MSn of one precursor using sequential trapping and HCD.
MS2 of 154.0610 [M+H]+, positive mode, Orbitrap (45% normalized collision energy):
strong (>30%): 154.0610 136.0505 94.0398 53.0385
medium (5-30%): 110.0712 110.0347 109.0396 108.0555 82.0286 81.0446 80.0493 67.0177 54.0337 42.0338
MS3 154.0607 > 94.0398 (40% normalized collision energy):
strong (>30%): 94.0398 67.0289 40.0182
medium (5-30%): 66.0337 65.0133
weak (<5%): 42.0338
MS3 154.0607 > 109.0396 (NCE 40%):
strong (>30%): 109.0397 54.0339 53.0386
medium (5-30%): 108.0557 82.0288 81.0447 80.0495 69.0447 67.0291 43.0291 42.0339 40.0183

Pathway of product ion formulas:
C6H8N3O2+ -(C2H4O2)-> C4H4N3+
C6H8N3O2+ -(CH3NO)-> C5H5N2O+
formula: C6H7N3O2
smiles: O=C(O)c1cnn2c1NCC2
